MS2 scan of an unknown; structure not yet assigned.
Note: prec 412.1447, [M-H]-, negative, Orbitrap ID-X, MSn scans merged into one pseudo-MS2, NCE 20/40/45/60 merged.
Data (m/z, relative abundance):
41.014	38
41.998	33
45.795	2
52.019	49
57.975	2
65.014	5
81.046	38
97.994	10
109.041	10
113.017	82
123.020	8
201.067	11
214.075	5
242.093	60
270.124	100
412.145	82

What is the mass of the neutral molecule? 413.1522. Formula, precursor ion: C20H22N5O3S-. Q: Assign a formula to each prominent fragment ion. 270.124 C15H16N3O2-, 242.093 C13H12N3O2-, 113.017 C4H5N2S-. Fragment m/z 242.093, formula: C13H12N3O2-. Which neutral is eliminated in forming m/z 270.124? C5H6N2OS. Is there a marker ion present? 41.998 = cyanate. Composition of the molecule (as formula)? C20H23N5O3S. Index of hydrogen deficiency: 12. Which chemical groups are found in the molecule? amide, imide, tertiary amine, urea, benzene ring, piperidine, thiazole. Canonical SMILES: Cc1csc(NC(=O)CN2CCC3(CC2)NC(=O)N(Cc2ccccc2)C3=O)n1.
